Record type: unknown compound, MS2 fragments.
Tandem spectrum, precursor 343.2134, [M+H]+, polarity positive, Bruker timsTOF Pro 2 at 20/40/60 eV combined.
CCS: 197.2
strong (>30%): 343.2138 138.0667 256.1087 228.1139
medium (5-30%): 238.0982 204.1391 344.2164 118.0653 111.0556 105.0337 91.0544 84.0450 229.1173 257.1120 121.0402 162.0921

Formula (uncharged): C19H26N4O2. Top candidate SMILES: CCN(Cc1ccc(C(=O)NCc2nc(C)cc(=O)[nH]2)cc1)C(C)C.
